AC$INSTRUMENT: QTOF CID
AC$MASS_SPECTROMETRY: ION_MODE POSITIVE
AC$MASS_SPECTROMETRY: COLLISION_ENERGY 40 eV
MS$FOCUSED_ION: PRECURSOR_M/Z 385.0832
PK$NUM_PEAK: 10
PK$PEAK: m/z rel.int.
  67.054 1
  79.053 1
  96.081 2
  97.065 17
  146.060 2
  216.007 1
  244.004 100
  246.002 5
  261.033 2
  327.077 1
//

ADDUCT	[M+H-NH3]+
CANDIDATE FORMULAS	C25H14F3NO (-0.7 ppm), C17H18F3N3O3S (+0.9 ppm), C10H23F3N3O6PS (+6.8 ppm), C26H15N3S (+9.5 ppm); 179 CHNOPSFCl formulas within 10 ppm
FORMULA	C17H18F3N3O3S
FRAGMENTS	244.004 C10H5F3NOS+, 97.065 C6H9O+
SMILES	c1cc2c(C)c(C(=O)NCC3(C(N)=O)CCOCC3)sc2nc1C(F)(F)F
